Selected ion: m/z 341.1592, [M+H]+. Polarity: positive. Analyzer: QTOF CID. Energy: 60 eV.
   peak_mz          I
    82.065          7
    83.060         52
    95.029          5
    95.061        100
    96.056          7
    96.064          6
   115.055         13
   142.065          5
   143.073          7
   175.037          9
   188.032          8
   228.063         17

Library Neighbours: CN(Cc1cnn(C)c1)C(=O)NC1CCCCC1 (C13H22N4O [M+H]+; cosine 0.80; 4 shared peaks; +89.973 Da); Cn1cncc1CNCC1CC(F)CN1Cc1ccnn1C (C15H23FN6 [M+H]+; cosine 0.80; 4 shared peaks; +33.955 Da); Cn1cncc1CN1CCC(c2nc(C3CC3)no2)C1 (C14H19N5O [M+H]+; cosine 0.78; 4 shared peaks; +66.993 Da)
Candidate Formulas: C12H21N8O2P (-1.7 ppm), C13H21ClN8O (-2.2 ppm), C16H19F3N4O (+2.4 ppm); 49 CHNOPSFCl formulas within 10 ppm
Formula: C16H19F3N4O
Fragments: 228.063 C11H9F3NO+; 175.037 C8H6F3O+; 115.055 C9H7+; 95.061 C5H7N2+; 83.060 C4H7N2+
Rdbe: 8
Groups: secondary amine, aniline nitrogen, benzene ring, pyrrolidine, pyrazole, trifluoromethyl
Smiles: Cn1nccc1CNC1CCN(c2cccc(OC(F)(F)F)c2)C1
Name: N-[(1-methyl-1H-pyrazol-5-yl)methyl]-1-[3-(trifluoromethoxy)phenyl]pyrrolidin-3-amine
